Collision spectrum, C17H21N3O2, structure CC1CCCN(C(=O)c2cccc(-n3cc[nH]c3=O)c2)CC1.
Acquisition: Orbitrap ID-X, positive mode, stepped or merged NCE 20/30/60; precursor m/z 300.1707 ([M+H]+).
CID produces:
- SHORT (≤ 5 %): 55.0542; 104.0495
- MEDIUM (5–30 %): 159.0553; 177.0660; 116.0495; 131.0604
- TALL (> 30 %): 187.0504; 300.1708
